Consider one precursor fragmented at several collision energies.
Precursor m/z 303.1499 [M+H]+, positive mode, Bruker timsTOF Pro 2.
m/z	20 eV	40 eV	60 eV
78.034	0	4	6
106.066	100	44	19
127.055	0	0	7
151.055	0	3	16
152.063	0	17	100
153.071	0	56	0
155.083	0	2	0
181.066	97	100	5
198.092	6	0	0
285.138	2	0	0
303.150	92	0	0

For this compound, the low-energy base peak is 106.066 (C7H8N+) and the high-energy base peak is 152.063 (C12H8+).
fragments: 181.066 C13H9O+; 153.071 C12H9+; 152.063 C12H8+; 151.055 C12H7+; 106.066 C7H8N+
formula: C20H18N2O
smiles: c1cc(-c2ccccc2)ccc1C(=O)NCCc1ccccn1
